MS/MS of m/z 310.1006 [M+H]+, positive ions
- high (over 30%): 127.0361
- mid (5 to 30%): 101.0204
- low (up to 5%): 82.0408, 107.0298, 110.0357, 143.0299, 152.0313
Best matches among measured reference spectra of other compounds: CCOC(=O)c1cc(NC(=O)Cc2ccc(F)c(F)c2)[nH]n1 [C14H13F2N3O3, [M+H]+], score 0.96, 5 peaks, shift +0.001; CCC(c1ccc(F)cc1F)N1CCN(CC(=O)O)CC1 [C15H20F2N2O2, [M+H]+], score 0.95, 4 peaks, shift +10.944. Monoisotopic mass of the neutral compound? 309.0925. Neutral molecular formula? C14H13F2N3O3. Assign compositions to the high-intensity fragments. 127.0361 C7H5F2+. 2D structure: CCOC(=O)c1cc(NC(=O)Cc2cccc(F)c2F)[nH]n1. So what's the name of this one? ethyl 5-[2-(2,3-difluorophenyl)acetamido]-1H-pyrazole-3-carboxylate. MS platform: Bruker timsTOF Pro 2. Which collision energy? 60 eV. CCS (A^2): 171.0.
